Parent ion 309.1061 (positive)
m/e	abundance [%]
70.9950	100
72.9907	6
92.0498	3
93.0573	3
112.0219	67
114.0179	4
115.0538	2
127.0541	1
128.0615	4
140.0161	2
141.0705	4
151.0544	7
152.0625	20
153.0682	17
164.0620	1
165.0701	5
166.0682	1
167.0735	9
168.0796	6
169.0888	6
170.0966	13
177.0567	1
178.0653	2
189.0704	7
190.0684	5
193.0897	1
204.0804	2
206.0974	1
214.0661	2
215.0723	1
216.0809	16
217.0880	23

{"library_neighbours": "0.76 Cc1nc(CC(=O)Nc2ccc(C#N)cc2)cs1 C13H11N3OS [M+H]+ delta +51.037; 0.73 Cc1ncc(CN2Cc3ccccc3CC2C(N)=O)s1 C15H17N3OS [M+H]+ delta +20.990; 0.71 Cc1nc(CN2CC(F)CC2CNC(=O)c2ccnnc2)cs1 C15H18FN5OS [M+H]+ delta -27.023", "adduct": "[M+H]+", "neutral_mass": "308.0983", "candidate_formulas": "C12H15F3N2O4 (+1.4 ppm), C18H16N2OS (+1.6 ppm), C11H13FN8S (+6.6 ppm); 54 CHNOPSFCl formulas within 10 ppm", "formula": "C18H16N2OS", "precursor_ion": "C18H17N2OS+", "fragments": "170.0966 C12H12N+, 167.0735 C12H9N+, 153.0682 C12H9+, 152.0625 C12H8+, 112.0219 C5H6NS+", "smiles": "Cc1nc(CC(=O)Nc2ccccc2-c2ccccc2)cs1", "instrument": "Bruker timsTOF Pro 2", "collision_energy": "60 eV", "ccs": "169.5"}
